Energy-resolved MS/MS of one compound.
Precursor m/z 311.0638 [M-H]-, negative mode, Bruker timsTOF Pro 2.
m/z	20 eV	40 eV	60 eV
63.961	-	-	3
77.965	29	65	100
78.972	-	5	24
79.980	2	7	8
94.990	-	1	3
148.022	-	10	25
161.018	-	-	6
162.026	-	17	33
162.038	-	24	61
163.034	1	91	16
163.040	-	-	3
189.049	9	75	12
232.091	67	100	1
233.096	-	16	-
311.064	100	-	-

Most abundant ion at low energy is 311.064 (C12H15N4O2S2-); at high energy it is 77.965 (NO2S-).
- Formula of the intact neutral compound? C12H16N4O2S2
- SMILES: c12cccc(C)c1nc(N1CCN(S(N)(=O)=O)CC1)s2
